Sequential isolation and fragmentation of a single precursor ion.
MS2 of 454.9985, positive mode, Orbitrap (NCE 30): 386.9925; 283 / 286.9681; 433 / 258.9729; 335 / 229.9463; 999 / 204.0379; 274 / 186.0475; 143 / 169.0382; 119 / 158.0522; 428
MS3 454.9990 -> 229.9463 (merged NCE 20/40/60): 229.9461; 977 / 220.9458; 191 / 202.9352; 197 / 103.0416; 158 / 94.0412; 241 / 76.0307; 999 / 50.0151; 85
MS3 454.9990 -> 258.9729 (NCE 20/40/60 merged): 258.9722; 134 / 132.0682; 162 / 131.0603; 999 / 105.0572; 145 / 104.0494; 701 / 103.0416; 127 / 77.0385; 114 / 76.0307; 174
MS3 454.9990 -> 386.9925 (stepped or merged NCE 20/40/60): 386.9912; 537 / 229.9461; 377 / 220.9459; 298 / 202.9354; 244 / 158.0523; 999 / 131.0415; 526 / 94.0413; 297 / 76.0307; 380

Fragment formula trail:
C14H12F4IN4O+ -(C7H7F4N3O)-> C7H5IN+
C14H12F4IN4O+ -(C6H4F4N2O)-> C8H8IN2+
Adduct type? [M+H]+. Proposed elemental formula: C14H11F4IN4O. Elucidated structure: O=C(Cn1nc(C(F)F)cc1C(F)F)NN=Cc1cccc(I)c1. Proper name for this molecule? 2-[3,5-bis(difluoromethyl)-1H-pyrazol-1-yl]-N'-(3-iodobenzylidene)acetohydrazide.
